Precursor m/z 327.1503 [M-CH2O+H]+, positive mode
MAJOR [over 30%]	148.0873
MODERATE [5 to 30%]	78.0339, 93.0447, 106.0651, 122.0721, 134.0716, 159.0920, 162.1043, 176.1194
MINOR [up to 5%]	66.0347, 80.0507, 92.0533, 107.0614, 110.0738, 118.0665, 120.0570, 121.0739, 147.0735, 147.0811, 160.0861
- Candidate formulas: C11H23F2N6O3P (-0.4 ppm), C17H22F2N2O4 (-3.3 ppm), C15H30ClO5P (+4.6 ppm); 68 CHNOPSFCl formulas within 10 ppm
- What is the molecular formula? C17H22F2N2O4
- Ring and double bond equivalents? 7
- Annotated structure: O=C(NCc1ccc2c(c1)OCCCO2)C1COCCN1CC(F)F
- Which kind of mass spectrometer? Bruker timsTOF Pro 2
- Which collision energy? 60 eV
- CCS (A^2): 169.6
